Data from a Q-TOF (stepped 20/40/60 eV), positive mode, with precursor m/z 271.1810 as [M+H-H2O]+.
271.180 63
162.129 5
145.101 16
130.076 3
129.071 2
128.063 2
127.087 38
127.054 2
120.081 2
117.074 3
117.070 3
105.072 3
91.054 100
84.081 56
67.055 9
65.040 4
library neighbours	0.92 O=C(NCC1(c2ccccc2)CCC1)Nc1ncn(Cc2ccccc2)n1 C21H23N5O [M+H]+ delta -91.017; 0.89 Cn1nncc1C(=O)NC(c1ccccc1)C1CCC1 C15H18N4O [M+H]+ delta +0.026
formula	C17H24N2O2
precursor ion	C17H23N2O+
diagnostic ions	91.054 = benzyl/tropylium
rdbe	7
groups	alcohol, urea, benzene ring
smiles	O=C(NCC1(O)CCC1)NC(Cc1ccccc1)C1CC1
